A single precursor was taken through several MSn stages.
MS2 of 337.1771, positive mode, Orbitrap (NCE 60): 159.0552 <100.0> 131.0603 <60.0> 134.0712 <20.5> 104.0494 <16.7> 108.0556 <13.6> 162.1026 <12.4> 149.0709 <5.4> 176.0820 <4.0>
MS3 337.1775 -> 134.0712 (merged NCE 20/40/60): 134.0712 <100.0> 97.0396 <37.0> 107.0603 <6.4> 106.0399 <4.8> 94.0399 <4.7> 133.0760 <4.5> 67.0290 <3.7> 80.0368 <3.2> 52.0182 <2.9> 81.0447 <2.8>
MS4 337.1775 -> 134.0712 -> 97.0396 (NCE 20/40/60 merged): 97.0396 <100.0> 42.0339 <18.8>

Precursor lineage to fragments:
C18H21N6O+ -(C11H13N3O)-> C7H8N3+
Adduct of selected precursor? [M+H]+
Give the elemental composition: C18H20N6O
Give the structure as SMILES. Cc1cnc2cc(C(=O)NC3CCCN(c4ncccn4)C3)ccn12
